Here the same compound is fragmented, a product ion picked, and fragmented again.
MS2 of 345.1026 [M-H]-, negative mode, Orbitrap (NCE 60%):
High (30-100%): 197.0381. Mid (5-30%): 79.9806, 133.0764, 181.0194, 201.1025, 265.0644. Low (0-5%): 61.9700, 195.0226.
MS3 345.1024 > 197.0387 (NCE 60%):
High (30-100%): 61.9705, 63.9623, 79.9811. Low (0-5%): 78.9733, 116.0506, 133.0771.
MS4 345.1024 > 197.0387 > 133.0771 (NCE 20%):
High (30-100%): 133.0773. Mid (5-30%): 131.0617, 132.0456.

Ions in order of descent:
C16H17N4O3S- -(C8H8N2O)-> C8H9N2O2S-
Based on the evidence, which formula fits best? C16H18N4O3S
Compound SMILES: O=C(C1CC1)N1CCc2ccc(S(=O)(=O)NCc3ccn[nH]3)cc21
